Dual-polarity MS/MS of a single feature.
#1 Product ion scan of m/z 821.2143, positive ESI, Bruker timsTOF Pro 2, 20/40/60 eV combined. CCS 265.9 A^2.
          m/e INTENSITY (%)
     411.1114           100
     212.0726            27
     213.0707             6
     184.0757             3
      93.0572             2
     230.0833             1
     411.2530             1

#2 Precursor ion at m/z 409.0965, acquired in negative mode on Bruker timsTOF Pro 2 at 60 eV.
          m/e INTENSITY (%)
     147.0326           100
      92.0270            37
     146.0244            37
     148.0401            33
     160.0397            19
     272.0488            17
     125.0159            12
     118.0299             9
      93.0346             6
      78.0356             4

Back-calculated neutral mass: 410.1035 from 821.2143 as [2M+H]+; 410.1038 from 409.0965 as [M-H]-.
Formula	C22H19ClN2O4
Fragments	from the [2M+H]+ precursor, 411.1114 C22H20ClN2O4+
Smiles	N(C(=O)c1cccc(OCc2cccnc2)c1)C(Cc1cccc(Cl)c1)C(=O)O
